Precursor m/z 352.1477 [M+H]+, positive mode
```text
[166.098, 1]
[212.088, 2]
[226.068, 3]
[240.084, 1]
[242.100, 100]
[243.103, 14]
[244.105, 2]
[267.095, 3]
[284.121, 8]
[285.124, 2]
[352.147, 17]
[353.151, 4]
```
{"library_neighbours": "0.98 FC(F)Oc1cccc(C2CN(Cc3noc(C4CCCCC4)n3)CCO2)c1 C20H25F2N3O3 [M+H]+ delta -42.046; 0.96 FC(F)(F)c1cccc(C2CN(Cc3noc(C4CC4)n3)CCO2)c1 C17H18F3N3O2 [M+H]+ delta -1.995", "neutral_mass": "351.1394", "candidate_formulas": "C10H19F2N9OS (+0.8 ppm), C17H19F2N3O3 (+2.8 ppm), C22H22ClNO (+4.1 ppm); 64 CHNOPSFCl formulas within 10 ppm", "formula": "C17H19F2N3O3", "smiles": "c1c(OC(F)F)cccc1C1CN(Cc2noc(C3CC3)n2)CCO1", "name": "4-[(5-cyclopropyl-1,2,4-oxadiazol-3-yl)methyl]-2-[3-(difluoromethoxy)phenyl]morpholine", "instrument": "Bruker timsTOF Pro 2", "collision_energy": "20 eV", "ccs": "186.8"}
